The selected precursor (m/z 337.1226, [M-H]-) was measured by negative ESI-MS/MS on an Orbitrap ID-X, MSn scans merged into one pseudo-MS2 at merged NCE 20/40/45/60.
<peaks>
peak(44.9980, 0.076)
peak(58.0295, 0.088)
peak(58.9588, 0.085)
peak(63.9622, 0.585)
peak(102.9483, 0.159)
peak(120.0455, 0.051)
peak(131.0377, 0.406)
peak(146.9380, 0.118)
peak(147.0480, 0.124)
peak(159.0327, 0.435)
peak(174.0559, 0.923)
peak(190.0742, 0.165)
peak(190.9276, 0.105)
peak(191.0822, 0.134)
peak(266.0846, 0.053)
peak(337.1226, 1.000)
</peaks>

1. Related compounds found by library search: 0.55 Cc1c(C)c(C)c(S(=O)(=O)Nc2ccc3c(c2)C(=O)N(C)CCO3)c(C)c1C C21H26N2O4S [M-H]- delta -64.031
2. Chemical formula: C16H22N2O4S
3. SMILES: C1CCCC(S(=O)(=O)Nc2ccc3c(c2)C(=O)N(C)CCO3)C1
